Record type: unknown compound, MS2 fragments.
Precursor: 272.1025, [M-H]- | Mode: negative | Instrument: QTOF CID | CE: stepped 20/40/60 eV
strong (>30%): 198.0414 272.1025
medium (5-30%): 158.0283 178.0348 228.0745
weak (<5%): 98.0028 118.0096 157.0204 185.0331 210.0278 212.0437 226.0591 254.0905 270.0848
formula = C12H14F3N3O
smiles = CN(CCO)Cc1nc2cc(C(F)(F)F)ccc2[nH]1
